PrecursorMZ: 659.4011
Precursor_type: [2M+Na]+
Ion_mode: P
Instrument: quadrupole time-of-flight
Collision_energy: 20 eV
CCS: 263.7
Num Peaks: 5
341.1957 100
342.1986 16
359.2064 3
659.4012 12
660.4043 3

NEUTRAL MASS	318.2056
FORMULA	C17H26N4O2
FRAGMENTS	341.1957 C17H26N4NaO2+
